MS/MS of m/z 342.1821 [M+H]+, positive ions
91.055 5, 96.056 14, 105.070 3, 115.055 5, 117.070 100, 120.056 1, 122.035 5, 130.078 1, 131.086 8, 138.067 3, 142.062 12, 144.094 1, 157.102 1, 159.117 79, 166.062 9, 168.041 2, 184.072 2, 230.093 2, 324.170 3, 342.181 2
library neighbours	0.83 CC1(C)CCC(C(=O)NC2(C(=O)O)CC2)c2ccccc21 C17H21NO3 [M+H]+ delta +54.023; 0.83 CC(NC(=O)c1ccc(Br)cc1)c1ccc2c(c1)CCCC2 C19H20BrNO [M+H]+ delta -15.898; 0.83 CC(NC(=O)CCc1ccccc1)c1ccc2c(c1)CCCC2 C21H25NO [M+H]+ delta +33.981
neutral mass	341.1739
formula	C19H23N3O3
fragments	166.062 C7H8N3O2+, 159.117 C12H15+, 142.062 C5H8N3O2+, 131.086 C10H11+, 122.035 C5H4N3O+, 117.070 C9H9+, 96.056 C4H6N3+, 91.055 C7H7+
diagnostic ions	91.055 = benzyl/tropylium
smiles	CC1(C)CCC(CC(=O)Nc2ccn(CC(=O)O)n2)c2ccccc21
instrument	Bruker timsTOF Pro 2
collision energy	40 eV
ccs	180.6
